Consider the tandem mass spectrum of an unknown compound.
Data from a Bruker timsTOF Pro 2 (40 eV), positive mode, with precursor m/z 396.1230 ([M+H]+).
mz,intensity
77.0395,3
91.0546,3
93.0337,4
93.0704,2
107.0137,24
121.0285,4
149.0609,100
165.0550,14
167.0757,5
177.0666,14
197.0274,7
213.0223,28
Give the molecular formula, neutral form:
C17H21N3O6S
Annotated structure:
Cc1noc(C2CCC(CNS(=O)(=O)c3ccc4c(c3)OCCCO4)O2)n1
